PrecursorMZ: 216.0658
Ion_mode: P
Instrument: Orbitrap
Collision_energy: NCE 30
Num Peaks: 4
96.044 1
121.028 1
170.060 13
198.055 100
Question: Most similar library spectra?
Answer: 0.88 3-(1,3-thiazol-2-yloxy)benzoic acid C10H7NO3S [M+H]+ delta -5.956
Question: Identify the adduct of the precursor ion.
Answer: [M+H]+
Question: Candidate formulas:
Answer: C12H9NO3 (+1.3 ppm), C5H15ClN3O2P (-2.4 ppm), C7H12F3NOS (-3.0 ppm), C6H15Cl2N3O (-3.2 ppm), C9H10FNO4 (-4.0 ppm); 6 CHNOPSFCl formulas within 5 ppm
Question: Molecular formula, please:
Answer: C12H9NO3
Question: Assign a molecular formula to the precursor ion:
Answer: C12H10NO3+
Question: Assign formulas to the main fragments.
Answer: 198.055 C12H8NO2+, 170.060 C11H8NO+
Question: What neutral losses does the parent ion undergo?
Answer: H2O (water) to 198.055; CH2O2 (formic acid (or H2O + CO)) to 170.060
Question: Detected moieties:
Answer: carboxylic acid, benzene ring, pyridine
Question: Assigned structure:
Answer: O=C(O)c1ccccc1Oc1ccccn1
Question: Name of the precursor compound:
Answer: 2-(pyridin-2-yloxy)benzoic acid
